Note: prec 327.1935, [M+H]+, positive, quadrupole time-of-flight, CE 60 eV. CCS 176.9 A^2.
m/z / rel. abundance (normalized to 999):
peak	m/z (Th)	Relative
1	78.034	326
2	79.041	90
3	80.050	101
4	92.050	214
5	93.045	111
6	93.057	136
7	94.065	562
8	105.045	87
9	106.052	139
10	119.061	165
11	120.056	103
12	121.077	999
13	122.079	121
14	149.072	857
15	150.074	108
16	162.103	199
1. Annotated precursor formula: C17H23N6O+
2. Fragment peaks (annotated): 149.072 C8H9N2O+; 121.077 C7H9N2+; 94.065 C6H8N+; 92.050 C6H6N+; 78.034 C5H4N+
3. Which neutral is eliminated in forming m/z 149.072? C9H14N4
4. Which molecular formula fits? C17H22N6O
5. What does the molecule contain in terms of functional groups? amide; aniline nitrogen; pyridine; pyrrolidine
6. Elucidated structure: CN(C)c1ccncc1C(=O)NCC1CCCN1c1cccnn1
7. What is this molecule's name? 4-(dimethylamino)-N-{[1-(pyridazin-3-yl)pyrrolidin-2-yl]methyl}pyridine-3-carboxamide
